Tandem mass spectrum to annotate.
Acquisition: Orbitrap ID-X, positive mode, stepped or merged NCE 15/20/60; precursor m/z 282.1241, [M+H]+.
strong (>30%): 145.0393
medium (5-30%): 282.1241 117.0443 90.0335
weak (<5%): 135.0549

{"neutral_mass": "281.1164", "formula": "C16H15N3O2", "rdbe": "11", "smiles": "COc1cc(C)ccc1NC(=O)c1cnn2ccccc12"}
